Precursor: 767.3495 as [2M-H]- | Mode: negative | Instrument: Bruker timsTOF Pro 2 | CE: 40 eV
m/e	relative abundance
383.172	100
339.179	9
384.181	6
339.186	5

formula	C20H24N4O4
smiles	Cc1nn(C)c(C)c1C(=O)Nc1cccc(C(=O)N2CCCCC2C(=O)O)c1
name	1-[3-(1,3,5-trimethyl-1H-pyrazole-4-amido)benzoyl]piperidine-2-carboxylic acid
